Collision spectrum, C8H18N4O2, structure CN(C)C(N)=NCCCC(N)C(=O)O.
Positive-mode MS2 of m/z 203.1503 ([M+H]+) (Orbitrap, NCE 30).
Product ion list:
[46.0652;769 70.0651;1000 71.0603;215 72.0807;83 88.0869;545 116.0706;506 158.1289;371 203.1505;258]
